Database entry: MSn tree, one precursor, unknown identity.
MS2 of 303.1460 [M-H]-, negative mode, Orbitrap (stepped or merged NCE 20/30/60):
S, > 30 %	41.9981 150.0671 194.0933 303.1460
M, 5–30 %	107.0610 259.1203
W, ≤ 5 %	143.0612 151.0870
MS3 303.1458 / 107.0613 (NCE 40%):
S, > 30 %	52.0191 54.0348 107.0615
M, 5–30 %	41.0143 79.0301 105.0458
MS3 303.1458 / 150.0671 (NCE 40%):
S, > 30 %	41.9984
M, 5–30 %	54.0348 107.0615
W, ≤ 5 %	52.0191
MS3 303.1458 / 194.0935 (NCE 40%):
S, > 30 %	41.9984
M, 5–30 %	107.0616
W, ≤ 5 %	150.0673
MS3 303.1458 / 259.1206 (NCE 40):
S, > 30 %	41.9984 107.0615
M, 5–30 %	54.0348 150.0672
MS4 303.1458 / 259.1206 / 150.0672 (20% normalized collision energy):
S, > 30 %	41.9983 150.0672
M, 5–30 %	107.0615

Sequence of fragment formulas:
C15H19N4O3-, minus C9H12N2O3 gives C6H7N2-
C15H19N4O3-, minus C8H11NO2 gives C7H8N3O-
C15H19N4O3-, minus C6H7NO gives C9H12N3O2-
C15H19N4O3-, minus C2H4O gives C13H15N4O2-, minus C6H7NO gives C7H8N3O-
FORMULA: C15H20N4O3
SMILES: C(NC(=O)c1n[nH]c2c1CC(C)OC2C)c1c(C)noc1C
